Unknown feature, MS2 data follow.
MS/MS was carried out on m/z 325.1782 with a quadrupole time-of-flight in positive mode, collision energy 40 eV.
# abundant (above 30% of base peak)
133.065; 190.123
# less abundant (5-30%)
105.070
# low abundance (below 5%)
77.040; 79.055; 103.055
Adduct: [M+H]+. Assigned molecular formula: C17H20N6O. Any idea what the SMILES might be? c1(C)cc(C(=O)N(C)CCn2cnc3c(N)ncnc32)ccc1C.
